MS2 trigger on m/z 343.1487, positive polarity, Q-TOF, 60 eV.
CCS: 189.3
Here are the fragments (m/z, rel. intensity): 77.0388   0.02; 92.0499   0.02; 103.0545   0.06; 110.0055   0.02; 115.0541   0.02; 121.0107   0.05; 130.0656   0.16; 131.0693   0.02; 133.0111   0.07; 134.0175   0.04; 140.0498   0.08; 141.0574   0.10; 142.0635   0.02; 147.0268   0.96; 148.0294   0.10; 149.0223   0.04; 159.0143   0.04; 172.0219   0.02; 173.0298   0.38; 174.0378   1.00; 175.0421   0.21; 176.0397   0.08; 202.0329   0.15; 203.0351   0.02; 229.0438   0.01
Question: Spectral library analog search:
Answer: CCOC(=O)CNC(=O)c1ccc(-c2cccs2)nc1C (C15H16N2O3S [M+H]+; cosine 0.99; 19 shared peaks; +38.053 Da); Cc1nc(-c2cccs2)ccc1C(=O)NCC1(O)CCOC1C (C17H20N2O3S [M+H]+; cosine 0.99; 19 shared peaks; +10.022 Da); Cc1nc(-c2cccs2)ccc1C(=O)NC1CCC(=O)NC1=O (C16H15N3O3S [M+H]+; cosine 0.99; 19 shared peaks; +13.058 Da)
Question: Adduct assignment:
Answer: [M+H]+
Question: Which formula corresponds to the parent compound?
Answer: C19H22N2O2S
Question: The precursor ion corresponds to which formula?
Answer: C19H23N2O2S+
Question: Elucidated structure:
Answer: Cc1nc(-c2cccs2)ccc1C(=O)NCC(O)(C1CC1)C1CC1
